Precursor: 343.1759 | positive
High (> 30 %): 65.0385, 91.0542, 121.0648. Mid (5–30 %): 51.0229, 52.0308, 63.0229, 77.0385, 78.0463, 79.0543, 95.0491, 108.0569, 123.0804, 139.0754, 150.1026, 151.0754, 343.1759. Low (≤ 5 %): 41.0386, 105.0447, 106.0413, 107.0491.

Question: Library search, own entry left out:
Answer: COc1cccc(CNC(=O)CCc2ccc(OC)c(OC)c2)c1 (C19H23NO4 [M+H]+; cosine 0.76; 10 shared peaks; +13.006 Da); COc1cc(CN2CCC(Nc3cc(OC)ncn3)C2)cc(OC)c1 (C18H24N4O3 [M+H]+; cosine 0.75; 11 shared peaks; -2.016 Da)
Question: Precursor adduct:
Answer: [M+H]+
Question: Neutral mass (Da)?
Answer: 342.1692
Question: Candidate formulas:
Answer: C10H26N6O5S (+0.2 ppm), C18H22N4O3 (-1.7 ppm), C11H22N10OS (-3.7 ppm); 26 CHNOPSFCl formulas within 5 ppm
Question: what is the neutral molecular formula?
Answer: C18H22N4O3
Question: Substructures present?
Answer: amide; methoxy; benzene ring; pyrrolidine; pyrimidine
Question: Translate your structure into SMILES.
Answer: COc1ccc(OC)c(CNC(=O)c2ccnc(N3CCCC3)n2)c1
Question: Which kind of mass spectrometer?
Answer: Orbitrap ID-X, MSn scans merged into one pseudo-MS2
Question: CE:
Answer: NCE 20/30/40/60 merged
